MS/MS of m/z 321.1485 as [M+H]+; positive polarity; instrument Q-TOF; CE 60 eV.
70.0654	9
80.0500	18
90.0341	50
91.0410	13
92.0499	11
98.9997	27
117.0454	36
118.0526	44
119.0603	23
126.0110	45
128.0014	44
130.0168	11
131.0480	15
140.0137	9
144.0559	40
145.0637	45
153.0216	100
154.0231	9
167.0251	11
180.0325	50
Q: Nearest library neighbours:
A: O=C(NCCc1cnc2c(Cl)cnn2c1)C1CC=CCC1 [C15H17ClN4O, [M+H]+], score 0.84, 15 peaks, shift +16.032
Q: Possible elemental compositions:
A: C11H18F2N6O3 (+1.2 ppm), C8H19F3N6O4 (-2.4 ppm), C16H21ClN4O (+2.6 ppm), C15H26Cl2N2O (-3.1 ppm); 44 CHNOPSFCl formulas within 10 ppm
Q: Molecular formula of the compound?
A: C16H21ClN4O
Q: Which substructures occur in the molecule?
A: amide, pyrazole, pyrimidine, aryl chloride
Q: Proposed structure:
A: CC(C)(C(=O)NCCc1cnc2c(Cl)cnn2c1)C1CCC1
